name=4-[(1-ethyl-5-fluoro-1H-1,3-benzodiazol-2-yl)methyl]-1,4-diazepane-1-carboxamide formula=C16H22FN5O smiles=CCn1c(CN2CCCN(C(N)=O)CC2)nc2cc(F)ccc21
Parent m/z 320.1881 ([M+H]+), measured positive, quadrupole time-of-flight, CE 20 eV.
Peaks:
113.0708	4	C5H9N2O+
113.1077	12	C6H13N2+
156.1135	21	C7H14N3O+
165.0821	2	C9H10FN2+
177.0822	6	C10H10FN2+
277.1828	100	C15H22FN4+
303.1614	5	C16H20FN4O+
320.1887	100	C16H23FN5O+
CCS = 171.3
